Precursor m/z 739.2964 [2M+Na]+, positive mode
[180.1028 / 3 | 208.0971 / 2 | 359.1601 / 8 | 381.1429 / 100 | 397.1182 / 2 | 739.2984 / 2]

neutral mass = 358.1529
formula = C19H22N2O5
fragments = 381.1429 C19H22N2NaO5+; 180.1028 C10H14NO2+
smiles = COC(=O)c1ccc(NC(=O)CN2C(=O)CC3(CCCCC3)C2=O)cc1
instrument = Bruker timsTOF Pro 2
collision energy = 20/40/60 eV combined
ccs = 268.4
